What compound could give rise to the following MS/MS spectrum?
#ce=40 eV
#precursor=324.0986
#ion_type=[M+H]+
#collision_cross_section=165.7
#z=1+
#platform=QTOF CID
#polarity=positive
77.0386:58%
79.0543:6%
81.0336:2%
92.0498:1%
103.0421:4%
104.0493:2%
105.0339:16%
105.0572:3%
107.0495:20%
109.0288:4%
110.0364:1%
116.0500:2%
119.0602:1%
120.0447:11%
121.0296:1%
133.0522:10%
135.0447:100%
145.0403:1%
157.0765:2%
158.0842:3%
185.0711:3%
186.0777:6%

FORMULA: C17H13N3O4
GROUPS: amide; benzene ring
SMILES: O=C(Nc1nonc1-c1ccccc1)C1COc2ccccc2O1
NAME: N-(4-phenyl-1,2,5-oxadiazol-3-yl)-2,3-dihydro-1,4-benzodioxine-2-carboxamide
